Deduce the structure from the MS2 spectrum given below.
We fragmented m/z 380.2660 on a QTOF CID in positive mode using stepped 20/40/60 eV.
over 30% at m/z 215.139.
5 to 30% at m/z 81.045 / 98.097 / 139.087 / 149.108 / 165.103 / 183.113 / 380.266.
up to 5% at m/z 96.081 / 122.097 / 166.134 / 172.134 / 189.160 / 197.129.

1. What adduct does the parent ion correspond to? [M+H]+
2. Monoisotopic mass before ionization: 379.2583
3. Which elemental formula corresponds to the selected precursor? C19H34N5O3+
4. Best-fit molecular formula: C19H33N5O3
5. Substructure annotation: alcohol, methoxy, tertiary amine, urea, piperidine, pyrazole
6. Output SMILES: C1CN(CC(O)COC)CCC1NC(=O)NCc1ccn(C2CCCC2)n1
7. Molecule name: 3-[(1-cyclopentyl-1H-pyrazol-3-yl)methyl]-1-[1-(2-hydroxy-3-methoxypropyl)piperidin-4-yl]urea
